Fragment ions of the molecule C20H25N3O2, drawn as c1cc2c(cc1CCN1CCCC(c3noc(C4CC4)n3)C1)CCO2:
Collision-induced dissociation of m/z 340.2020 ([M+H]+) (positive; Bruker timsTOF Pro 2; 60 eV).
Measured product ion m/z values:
| mass | I | annotation |
| --- | --- | --- |
| 91.055 | 74 | C7H7+ |
| 107.050 | 35 | C7H7O+ |
| 117.070 | 18 | C9H9+ |
| 119.086 | 34 | C9H11+ |
| 127.055 | 17 | C10H7+ |
| 128.063 | 35 | C10H8+ |
| 132.057 | 25 | C7H6N3+ |
| 147.081 | 100 | C10H11O+ |
Ion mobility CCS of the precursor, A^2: 187.8
